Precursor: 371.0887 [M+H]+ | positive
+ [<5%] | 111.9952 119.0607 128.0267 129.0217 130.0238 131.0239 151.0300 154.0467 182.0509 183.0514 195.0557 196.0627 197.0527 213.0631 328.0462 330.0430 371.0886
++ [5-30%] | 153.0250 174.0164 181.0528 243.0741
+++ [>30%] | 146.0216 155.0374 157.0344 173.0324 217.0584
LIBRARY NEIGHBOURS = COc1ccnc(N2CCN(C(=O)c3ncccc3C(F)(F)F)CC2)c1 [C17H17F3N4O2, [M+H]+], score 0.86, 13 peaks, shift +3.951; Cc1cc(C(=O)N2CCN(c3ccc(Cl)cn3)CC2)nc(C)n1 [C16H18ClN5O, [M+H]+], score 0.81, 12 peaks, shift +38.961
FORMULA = C16H14ClF3N4O
RDBE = 10
SMILES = O=C(c1ncccc1C(F)(F)F)N1CCN(c2ncccc2Cl)CC1
NAME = 1-(3-chloropyridin-2-yl)-4-[3-(trifluoromethyl)pyridine-2-carbonyl]piperazine
INSTRUMENT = Bruker timsTOF Pro 2
COLLISION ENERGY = 40 eV
CCS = 170.8
